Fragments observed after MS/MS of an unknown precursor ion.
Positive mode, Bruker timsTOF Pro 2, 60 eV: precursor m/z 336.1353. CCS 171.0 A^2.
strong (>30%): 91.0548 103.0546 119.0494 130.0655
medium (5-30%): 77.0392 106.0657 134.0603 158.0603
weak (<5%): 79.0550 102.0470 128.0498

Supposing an [M+H]+ ion, M works out to 336.1353 - 1.0073 = 335.1280 Da.
How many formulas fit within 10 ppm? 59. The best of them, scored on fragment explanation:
C16H18FN3O4 -0.3 ppm, 100%
C12H17N9OS +1.0 ppm, 100%
C19H17N3O3 +3.1 ppm, 100%
Coverage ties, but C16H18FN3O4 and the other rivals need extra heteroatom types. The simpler C19H17N3O3 is right (+3.1 ppm; RDBE 13).
Product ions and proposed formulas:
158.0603 C10H8NO+, loss of C9H10N2O2
134.0603 C8H8NO+, loss of C11H10N2O2
130.0655 C9H8N+, loss of C10H10N2O3
119.0494 C8H7O+, loss of C11H11N3O2
106.0657 C7H8N+, loss of C12H10N2O3
91.0548 C7H7+, loss of C12H11N3O3
77.0392 C6H5+, loss of C13H13N3O3; phenyl
Parts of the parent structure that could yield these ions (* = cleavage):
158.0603 *c1ncoc1-c1ccc(C)cc1
106.0657 *c1ccc(N(*)C)cc1
91.0548 *c1ccc(C)cc1
ID: Cc1ccc(-c2ocnc2C(=O)N(C)c2ccc(C(N)=O)cc2)cc1  FORMULA: C19H17N3O3
